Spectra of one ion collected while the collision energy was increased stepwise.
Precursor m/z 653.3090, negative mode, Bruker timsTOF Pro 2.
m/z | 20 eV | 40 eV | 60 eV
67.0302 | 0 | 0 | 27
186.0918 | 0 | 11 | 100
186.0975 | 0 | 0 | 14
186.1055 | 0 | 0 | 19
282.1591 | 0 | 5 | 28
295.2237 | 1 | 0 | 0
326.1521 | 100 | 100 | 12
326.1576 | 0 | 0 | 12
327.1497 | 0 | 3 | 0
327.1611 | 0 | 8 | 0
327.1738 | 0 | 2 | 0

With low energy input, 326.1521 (C18H20N3O3-) is the prominent product ion; with high energy input, 186.0918 (C12H12NO-) is.
- Which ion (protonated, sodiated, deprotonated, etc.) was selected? [2M-H]-
- Note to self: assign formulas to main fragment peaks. 326.1521 C18H20N3O3-, 186.1055 C11H12N3-, 186.0918 C12H12NO-, 67.0302 C3H3N2-
- Write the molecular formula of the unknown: C18H21N3O3
- Molecular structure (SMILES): CCn1nccc1C(=O)N1CCC(c2ccccc2C(=O)O)CC1
